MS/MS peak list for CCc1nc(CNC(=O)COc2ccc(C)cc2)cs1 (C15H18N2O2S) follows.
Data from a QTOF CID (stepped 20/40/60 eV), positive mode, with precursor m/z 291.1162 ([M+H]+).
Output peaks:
High: 126.038 [C6H8NS+] 291.117 [C15H19N2O2S+] | Mid: 70.996 91.055 [C7H7+] | Low: 141.049 [C6H9N2S+] 233.088 246.096
Ion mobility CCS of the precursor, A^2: 172.2
